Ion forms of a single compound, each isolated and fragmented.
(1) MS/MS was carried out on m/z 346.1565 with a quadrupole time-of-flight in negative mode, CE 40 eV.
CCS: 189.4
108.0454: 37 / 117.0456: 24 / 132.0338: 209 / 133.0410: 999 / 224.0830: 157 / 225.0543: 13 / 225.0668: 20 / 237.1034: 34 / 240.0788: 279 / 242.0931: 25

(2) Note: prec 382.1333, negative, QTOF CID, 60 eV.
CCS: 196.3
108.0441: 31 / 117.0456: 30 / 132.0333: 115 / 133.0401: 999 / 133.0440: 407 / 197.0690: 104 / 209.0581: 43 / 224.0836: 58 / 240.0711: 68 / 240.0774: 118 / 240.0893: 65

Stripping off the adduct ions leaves 347.1638 from 346.1565 as [M-H]-, 347.1639 from 382.1333 as [M+Cl]-.
1. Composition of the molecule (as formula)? C21H21N3O2
2. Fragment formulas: from the [M-H]- precursor, 240.0788 C13H10N3O2-; 224.0830 C13H10N3O-; 133.0410 C7H5N2O-; 132.0338 C7H4N2O-; 108.0454 C6H6NO-
3. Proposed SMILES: Cc1ccccc1CNc1ccccc1NC(=O)c1ccc(=O)n(C)c1
